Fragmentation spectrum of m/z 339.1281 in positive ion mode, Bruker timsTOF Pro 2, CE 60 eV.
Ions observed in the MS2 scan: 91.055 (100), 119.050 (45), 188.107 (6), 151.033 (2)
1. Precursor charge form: [M+H]+
2. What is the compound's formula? C18H18N4OS
3. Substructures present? amide; aniline nitrogen; benzene ring; pyridine; piperazine; thiazole
4. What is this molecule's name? 1-(3-methylbenzoyl)-4-{[1,3]thiazolo[5,4-b]pyridin-2-yl}piperazine
5. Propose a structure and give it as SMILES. Cc1cccc(C(=O)N2CCN(c3nc4cccnc4s3)CC2)c1
